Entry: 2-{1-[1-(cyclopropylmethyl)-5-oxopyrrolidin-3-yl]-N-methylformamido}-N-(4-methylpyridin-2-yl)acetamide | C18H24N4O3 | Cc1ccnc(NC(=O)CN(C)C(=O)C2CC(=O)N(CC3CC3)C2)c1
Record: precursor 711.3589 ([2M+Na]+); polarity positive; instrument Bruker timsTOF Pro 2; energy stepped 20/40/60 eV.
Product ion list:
# mass/charge,height,Annotation
218.1535,9,
259.1056,4,C12H16N2NaO3+
367.1748,100,C18H24N4NaO3+
